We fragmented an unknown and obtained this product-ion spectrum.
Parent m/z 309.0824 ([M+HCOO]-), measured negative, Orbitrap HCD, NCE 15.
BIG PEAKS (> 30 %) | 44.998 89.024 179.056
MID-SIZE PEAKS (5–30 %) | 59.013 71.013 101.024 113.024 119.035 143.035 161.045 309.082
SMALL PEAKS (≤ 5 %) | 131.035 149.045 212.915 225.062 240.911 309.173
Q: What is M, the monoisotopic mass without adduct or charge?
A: 264.0845
Q: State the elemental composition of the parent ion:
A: C11H17O10-
Q: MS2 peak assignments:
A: 179.056 C6H11O6-; 161.045 C6H9O5-; 119.035 C4H7O4-; 89.024 C3H5O3-; 44.998 CHO2-
Q: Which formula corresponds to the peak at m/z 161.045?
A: C6H9O5-
Q: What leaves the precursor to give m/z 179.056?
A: C5H6O4
Q: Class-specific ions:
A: 113.024 = hexuronic-acid or hexose ring fragment; 59.013 = acetate or sugar cross-ring ion
Q: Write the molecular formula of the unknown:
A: C10H16O8
Q: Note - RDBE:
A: 3
Q: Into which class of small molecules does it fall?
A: Organooxygen compounds / Carbohydrates and carbohydrate conjugates
Q: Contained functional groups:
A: lactone, alcohol, glycoside
Q: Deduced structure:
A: O=C1CC(OC2OC(CO)C(O)C(O)C2O)CO1
Q: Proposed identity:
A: Kinsenoside
